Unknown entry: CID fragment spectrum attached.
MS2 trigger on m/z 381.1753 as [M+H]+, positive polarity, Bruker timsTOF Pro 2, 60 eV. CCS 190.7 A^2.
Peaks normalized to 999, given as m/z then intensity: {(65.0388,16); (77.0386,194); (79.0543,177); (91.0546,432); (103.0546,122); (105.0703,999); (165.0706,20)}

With [M+H]+ as the ion type, we get M = 381.1753 - 1.0073 = 380.1680.
Mass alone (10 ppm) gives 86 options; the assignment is C21H24N4OS, error +2.5 ppm, RDBE 12.
Can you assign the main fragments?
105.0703 C8H9+, loss of C13H16N4OS
103.0546 C8H7+, loss of C13H18N4OS
91.0546 C7H7+, loss of C14H18N4OS; benzyl/tropylium
79.0543 C6H7+, loss of C15H18N4OS
77.0386 C6H5+, loss of C15H20N4OS; phenyl
Q: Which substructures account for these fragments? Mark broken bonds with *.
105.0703 *Cc1cccc(C)c1
103.0546 *Cc1cccc(C)c1
79.0543 *c1ccccc1
77.0386 *c1ccccc1
The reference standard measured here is 4-(4-benzyl-5-{[(3-methylphenyl)methyl]sulfanyl}-4H-1,2,4-triazol-3-yl)morpholine, C21H24N4OS, Cc1cccc(CSc2nnc(N3CCOCC3)n2Cc2ccccc2)c1.
